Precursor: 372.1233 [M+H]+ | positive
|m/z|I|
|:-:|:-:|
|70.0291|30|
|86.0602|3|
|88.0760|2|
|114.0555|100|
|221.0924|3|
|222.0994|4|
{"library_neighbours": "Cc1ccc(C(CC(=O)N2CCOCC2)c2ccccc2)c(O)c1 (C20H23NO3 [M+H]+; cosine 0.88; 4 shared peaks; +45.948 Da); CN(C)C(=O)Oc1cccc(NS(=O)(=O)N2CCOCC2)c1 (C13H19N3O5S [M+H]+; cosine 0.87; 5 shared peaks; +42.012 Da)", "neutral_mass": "371.1151", "candidate_formulas": "C14H26ClNO6S (-2.5 ppm), C15H21N3O6S (+2.5 ppm), C15H24ClF2NO3S (+7.2 ppm); 104 CHNOPSFCl formulas within 10 ppm", "formula": "C15H21N3O6S", "fragments": "114.0555 C5H8NO2+, 70.0291 C3H4NO+", "smiles": "O=C(Oc1cccc(NS(=O)(=O)N2CCOCC2)c1)N1CCOCC1", "instrument": "Bruker timsTOF Pro 2", "collision_energy": "40 eV", "ccs": "178.5"}
